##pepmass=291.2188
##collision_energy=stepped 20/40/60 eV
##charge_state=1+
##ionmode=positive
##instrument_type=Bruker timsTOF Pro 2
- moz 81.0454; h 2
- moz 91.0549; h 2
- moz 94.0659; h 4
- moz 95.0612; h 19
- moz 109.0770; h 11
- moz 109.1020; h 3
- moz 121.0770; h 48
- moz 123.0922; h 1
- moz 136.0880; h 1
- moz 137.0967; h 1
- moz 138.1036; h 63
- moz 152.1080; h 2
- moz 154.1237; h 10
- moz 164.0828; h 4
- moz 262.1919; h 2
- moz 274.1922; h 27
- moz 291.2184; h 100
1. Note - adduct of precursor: [M+H]+
2. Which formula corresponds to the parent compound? C16H26N4O
3. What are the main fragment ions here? 274.1922 C16H24N3O+; 138.1036 C7H12N3+; 121.0770 C7H9N2+; 109.0770 C6H9N2+; 95.0612 C5H7N2+
4. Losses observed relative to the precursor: H3N (ammonia) to 274.1922
5. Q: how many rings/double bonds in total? 6
6. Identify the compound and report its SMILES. NC1CCCCCCC1C(=O)N1CCCc2n[nH]cc2C1
